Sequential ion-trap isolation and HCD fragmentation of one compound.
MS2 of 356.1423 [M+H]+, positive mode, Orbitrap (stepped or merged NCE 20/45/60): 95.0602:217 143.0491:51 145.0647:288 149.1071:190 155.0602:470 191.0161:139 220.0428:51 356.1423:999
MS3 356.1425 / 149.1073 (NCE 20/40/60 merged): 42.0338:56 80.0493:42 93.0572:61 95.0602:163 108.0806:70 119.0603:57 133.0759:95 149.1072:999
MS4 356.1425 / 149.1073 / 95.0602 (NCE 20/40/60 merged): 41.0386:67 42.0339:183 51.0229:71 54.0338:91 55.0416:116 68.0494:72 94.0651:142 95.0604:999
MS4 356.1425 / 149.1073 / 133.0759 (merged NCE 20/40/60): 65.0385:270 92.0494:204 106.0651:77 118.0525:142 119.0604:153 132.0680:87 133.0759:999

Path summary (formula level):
C19H22N3O2S+, minus C10H9NO2S gives C9H13N2+, minus C4H6 gives C5H7N2+
C19H22N3O2S+, minus C10H9NO2S gives C9H13N2+, minus CH4 gives C8H9N2+
Question: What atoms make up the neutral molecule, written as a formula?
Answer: C19H21N3O2S
Question: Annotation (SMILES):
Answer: Cn1cc(C2CCCN(S(=O)(=O)c3cccc4ccccc34)C2)cn1
